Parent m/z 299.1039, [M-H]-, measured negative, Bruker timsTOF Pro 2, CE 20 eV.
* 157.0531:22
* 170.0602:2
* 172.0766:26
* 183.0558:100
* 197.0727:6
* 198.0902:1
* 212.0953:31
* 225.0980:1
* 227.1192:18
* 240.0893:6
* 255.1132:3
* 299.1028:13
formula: C16H16N2O4
fragments: 227.1192 C14H15N2O-, 183.0558 C11H7N2O-, 157.0531 C10H7NO-
rdbe: 10
smiles: COc1ccc2nc(C(=O)N(CC(=O)O)C3CC3)ccc2c1
